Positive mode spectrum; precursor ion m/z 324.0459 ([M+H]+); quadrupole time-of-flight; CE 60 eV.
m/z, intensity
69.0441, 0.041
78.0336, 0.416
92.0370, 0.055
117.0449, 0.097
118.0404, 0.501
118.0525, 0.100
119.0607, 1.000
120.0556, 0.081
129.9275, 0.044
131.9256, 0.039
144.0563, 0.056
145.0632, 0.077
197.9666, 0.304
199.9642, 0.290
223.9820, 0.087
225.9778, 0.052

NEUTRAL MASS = 323.0382
PRECURSOR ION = C12H15BrN5O+
FRAGMENTS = 197.9666 C6H5BrN3+; 119.0607 C7H7N2+; 78.0336 C5H4N+
FORMULA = C12H14BrN5O
RDBE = 8
GROUPS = methoxy; aniline nitrogen; pyrrolidine; imidazole; pyrimidine; aryl bromide
SMILES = n1cncc(Br)c1N1CC(OC)CC1c1ncc[nH]1
